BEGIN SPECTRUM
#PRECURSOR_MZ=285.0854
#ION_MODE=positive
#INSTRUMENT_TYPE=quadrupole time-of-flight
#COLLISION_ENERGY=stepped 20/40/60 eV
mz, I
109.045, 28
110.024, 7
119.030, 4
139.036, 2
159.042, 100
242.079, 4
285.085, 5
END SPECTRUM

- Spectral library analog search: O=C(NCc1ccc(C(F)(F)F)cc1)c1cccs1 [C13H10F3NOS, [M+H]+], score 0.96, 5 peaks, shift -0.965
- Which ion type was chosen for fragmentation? [M+H]+
- Which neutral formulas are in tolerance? C11H16F3O3P (-2.8 ppm), C13H11F3N2O2 (+3.0 ppm), C8H12ClF3N6 (+6.0 ppm), C10H18ClFN2O2S (+6.9 ppm), C8H18ClN4O3P (-8.4 ppm); 40 CHNOPSFCl formulas within 10 ppm
- Suggest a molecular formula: C13H11F3N2O2
- Seeing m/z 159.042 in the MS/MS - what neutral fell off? C5H6N2O2
- Structure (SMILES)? Cc1nc(C(=O)NCc2ccc(C(F)(F)F)cc2)co1
